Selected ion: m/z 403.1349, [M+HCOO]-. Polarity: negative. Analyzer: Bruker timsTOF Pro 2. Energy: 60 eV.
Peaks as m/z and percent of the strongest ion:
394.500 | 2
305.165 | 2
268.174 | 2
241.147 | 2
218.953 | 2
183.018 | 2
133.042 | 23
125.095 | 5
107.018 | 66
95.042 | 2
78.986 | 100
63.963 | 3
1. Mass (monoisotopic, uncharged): 358.1363
2. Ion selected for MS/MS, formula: C17H24FN2O6S-
3. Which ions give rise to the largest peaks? 107.018 C3H7O2S-; 78.986 CH3O2S-; 63.963 O2S-
4. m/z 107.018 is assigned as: C3H7O2S-
5. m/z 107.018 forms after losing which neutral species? C14H17FN2O4
6. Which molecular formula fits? C16H23FN2O4S
7. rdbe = 6
8. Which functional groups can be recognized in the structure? methoxy, urea, benzene ring, aryl fluoride
9. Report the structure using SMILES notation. COc1cccc(F)c1C(C)NC(=O)NC1CCC(C)S(=O)(=O)C1
